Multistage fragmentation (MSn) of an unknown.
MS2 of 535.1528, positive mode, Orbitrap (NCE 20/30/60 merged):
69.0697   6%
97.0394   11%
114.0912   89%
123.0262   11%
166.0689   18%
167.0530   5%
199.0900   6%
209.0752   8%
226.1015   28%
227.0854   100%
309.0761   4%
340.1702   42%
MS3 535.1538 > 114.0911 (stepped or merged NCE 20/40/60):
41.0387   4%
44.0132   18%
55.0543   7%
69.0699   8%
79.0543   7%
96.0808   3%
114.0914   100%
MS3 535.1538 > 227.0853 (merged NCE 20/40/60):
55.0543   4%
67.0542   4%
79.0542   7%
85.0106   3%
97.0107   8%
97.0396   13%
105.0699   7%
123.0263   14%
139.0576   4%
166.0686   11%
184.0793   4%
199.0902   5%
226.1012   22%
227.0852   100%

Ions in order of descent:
C20H31N4O9S2+ -(C14H19N3O8S2)-> C6H12NO+
1. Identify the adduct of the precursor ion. [M+H]+
2. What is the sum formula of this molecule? C20H30N4O9S2
3. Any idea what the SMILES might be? C(CCCC(=O)ON1C(=O)CC(S(=O)(=O)O)C1=O)CNC(=O)CCCCC1SCC2NC(=O)NC21
4. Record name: Sulfo-nhs-LC-biotin
